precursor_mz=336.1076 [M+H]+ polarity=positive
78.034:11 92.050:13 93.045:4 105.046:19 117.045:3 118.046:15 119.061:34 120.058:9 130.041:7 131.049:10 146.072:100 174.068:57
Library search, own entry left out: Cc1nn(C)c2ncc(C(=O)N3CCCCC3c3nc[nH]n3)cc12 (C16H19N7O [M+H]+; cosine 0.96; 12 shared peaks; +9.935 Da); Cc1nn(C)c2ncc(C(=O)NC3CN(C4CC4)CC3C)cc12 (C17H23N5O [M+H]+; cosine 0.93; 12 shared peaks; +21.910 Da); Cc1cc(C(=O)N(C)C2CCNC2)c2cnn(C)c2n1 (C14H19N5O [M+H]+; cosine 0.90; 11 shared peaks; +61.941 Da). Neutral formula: C15H12F3N5O. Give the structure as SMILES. Cc1nn(C)c2ncc(C(=O)Nc3cc(C(F)(F)F)ccn3)cc12. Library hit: 1,3-dimethyl-N-[4-(trifluoromethyl)pyridin-2-yl]-1H-pyrazolo[3,4-b]pyridine-5-carboxamide. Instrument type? Bruker timsTOF Pro 2. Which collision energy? 60 eV. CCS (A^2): 177.6.
